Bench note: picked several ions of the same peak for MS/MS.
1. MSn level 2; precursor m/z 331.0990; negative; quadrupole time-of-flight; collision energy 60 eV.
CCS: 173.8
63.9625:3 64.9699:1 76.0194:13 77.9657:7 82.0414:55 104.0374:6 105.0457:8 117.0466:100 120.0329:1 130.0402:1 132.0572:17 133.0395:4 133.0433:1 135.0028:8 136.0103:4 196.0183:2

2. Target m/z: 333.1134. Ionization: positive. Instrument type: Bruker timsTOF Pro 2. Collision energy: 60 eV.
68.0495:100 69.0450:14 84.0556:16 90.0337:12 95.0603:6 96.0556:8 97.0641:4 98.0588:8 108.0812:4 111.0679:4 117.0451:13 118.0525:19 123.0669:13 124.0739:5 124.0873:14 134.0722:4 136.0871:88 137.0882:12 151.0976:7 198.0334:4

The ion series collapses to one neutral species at 332.1063 from 331.0990 as [M-H]-; 332.1061 from 333.1134 as [M+H]+.
- what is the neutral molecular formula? C14H16N6O2S
- Fragment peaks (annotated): from the [M-H]- precursor, 135.0028 C6H3N2S-; 132.0572 C7H6N3-; 117.0466 C7H5N2-; 105.0457 C6H5N2-; 82.0414 C3H4N3-
- Report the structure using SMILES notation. Cc1nc2n(n1)CCCC2NS(=O)(=O)c1cnc(C)c(C#N)c1
